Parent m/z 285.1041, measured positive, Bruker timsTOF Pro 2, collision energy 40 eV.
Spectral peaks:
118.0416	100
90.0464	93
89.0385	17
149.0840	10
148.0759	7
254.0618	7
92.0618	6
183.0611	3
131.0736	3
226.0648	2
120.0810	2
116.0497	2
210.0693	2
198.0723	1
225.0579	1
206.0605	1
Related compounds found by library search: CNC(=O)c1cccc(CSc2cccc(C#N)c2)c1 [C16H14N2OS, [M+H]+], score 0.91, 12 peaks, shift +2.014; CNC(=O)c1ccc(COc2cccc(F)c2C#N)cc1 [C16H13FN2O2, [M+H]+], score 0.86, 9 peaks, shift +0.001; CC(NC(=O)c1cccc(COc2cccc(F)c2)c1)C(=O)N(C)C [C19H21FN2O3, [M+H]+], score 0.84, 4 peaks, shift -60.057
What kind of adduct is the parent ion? [M+H]+
From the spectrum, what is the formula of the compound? C16H13FN2O2
Note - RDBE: 11
Substructures: amide, nitrile, benzene ring, aryl fluoride
Assigned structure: CNC(=O)c1cccc(COc2cccc(F)c2C#N)c1
